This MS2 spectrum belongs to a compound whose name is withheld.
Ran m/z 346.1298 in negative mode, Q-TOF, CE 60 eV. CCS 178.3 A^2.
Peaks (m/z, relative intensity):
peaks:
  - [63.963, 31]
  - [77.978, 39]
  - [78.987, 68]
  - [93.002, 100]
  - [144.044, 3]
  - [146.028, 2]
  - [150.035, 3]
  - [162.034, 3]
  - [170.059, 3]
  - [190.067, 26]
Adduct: [M-H]-
Formula: C16H23F2NO3S
Smiles: CC(C)(C)C(NC(=O)CCCS(C)(=O)=O)c1ccc(F)cc1F
